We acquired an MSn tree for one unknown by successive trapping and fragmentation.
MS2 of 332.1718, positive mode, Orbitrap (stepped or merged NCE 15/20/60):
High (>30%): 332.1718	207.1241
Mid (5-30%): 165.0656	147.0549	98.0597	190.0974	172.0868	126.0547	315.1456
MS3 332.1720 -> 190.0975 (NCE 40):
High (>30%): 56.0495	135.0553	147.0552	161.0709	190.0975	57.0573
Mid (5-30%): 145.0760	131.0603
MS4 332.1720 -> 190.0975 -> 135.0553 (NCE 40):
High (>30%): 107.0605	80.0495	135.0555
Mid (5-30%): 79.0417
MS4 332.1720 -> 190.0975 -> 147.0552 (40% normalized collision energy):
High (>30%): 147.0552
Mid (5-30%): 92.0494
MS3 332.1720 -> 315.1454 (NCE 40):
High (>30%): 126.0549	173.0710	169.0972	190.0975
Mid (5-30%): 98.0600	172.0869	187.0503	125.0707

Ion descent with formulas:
C16H22N5O3+ -(C6H10N2O2)-> C10H12N3O+ -(C3H5N)-> C7H7N2O+
C16H22N5O3+ -(C6H10N2O2)-> C10H12N3O+ -(C2H5N)-> C8H7N2O+
C16H22N5O3+ -(H3N)-> C16H19N4O3+
{"adduct": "[M+H]+", "formula": "C16H21N5O3", "smiles": "NC(=O)c1cccnc1N1CCN(C(=O)C2CCNC(=O)C2)CC1"}
